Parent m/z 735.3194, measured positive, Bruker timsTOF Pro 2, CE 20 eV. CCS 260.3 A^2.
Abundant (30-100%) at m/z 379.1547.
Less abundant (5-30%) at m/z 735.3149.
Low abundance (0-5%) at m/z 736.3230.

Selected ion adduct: [2M+Na]+. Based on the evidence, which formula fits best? C19H21FN4O2.
